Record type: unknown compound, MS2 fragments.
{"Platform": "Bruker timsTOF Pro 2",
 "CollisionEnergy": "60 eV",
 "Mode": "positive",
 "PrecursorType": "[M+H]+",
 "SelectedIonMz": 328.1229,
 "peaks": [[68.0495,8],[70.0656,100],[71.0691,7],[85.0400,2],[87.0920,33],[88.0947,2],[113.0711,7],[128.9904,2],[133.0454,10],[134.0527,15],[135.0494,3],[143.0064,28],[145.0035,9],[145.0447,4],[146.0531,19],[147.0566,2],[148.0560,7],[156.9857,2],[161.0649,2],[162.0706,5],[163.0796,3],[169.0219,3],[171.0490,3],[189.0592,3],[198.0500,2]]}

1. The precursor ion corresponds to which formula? C15H20ClFN3O2+
2. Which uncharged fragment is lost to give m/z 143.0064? C8H15N3O2
3. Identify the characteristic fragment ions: 70.0656 = pyrrolinium (proline/pyrrolidine immonium)
4. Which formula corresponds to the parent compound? C15H19ClFN3O2
5. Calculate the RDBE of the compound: 7
6. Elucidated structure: O=C(NC1CCNC1)NC1CCOC1c1ccc(Cl)c(F)c1
7. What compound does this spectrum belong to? 3-[(2RS,3SR)-2-(4-chloro-3-fluorophenyl)oxolan-3-yl]-1-[(3R)-pyrrolidin-3-yl]urea
